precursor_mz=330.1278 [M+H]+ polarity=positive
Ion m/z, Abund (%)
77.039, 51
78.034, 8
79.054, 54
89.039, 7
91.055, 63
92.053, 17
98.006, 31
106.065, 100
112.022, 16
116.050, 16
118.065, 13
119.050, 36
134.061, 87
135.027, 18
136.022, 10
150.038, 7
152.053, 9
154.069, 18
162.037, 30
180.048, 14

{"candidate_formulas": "C17H19N3O2S (+2.2 ppm), C16H24ClNO2S (-3.4 ppm), C19H17F2NO2 (-6.7 ppm); 54 CHNOPSFCl formulas within 10 ppm", "formula": "C17H19N3O2S", "diagnostic_ions": "91.055 = benzyl/tropylium, 77.039 = phenyl", "smiles": "NC(=O)c1cccc(CNC(=O)c2scnc2C2CCCC2)c1", "name": "N-[(3-carbamoylphenyl)methyl]-4-cyclopentyl-1,3-thiazole-5-carboxamide", "instrument": "Bruker timsTOF Pro 2", "collision_energy": "60 eV", "ccs": "175.2"}
